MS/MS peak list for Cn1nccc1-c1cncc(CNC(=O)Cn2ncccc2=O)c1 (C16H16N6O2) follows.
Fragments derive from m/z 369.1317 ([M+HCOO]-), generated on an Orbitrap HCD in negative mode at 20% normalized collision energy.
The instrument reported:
41.9980 26 CNO-
44.9976 740
81.0215 45
82.0292 27
95.0245 31 C4H3N2O-
109.0401 999 C5H5N2O-
185.0825 26
213.0775 90 C11H9N4O-
301.1281 30
323.1259 773 C16H15N6O2-
